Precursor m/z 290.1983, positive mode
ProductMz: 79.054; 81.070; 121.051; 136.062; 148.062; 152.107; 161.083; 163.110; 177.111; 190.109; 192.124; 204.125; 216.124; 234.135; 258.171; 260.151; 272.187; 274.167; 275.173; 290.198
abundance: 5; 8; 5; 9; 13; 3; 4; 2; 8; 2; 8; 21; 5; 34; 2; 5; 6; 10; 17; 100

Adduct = [M+H]+
Formula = C15H23N5O
Precursor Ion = C15H24N5O+
Fragments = 275.173 C14H21N5O+; 274.167 C14H20N5O+; 234.135 C11H16N5O+; 204.125 C10H14N5+; 148.062 C6H6N5+
Neutral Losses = CH3 (a methyl radical) to 275.173, C4H8 (butene) to 234.135
Groups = alcohol
Smiles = CC(C)(C)c1nnc2ccc(NCC3CCC(O)C3)nn12
Instrument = Bruker timsTOF Pro 2
Collision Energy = 40 eV
Ccs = 173.2
